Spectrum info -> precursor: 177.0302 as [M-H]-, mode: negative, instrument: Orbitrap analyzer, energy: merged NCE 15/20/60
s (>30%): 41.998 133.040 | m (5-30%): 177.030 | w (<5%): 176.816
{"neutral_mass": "178.0378", "formula": "C8H6N2O3", "precursor_ion": "C8H5N2O3-", "fragments": "133.040 C7H5N2O-", "smiles": "O=C(O)c1ccc2nc(O)cn2c1"}
